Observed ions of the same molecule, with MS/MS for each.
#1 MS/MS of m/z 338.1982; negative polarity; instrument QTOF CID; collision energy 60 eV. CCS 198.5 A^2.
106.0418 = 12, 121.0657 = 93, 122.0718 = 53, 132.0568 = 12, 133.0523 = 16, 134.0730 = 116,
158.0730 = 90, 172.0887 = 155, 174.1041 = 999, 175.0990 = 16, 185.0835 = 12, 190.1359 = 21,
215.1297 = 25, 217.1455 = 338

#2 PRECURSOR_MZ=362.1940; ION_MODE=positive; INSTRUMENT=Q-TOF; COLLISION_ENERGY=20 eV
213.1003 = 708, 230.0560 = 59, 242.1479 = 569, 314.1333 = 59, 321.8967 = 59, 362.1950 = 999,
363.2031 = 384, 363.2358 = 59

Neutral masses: 339.2055 from 338.1982 as [M-H]-, 339.2048 from 362.1940 as [M+Na]+.
1. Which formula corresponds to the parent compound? C19H25N5O
2. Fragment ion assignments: from the [M+Na]+ precursor, 213.1003 C11H14N2NaO+
3. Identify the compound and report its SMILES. Cc1cc(C)c(C(=O)N2CC(c3nc(C4CC4)n[nH]3)C(C3CC3)C2)[nH]1
